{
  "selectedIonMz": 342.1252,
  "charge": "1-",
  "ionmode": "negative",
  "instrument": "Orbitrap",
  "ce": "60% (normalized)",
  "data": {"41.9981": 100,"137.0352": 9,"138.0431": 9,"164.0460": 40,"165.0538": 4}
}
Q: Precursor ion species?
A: [M-H]-
Q: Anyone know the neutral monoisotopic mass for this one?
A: 343.1332
Q: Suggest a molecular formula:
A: C18H18FN3O3
Q: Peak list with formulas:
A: 165.0538 C7H7N3O2-; 164.0460 C7H6N3O2-; 138.0431 C6H6N2O2-; 137.0352 C6H5N2O2-; 41.9981 CNO-
Q: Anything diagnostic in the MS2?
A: 41.9981 = cyanate
Q: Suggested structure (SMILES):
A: O=C(C(c1ccc(F)cc1)C1CC1)N1CCc2c([nH]c(=O)[nH]c2=O)C1
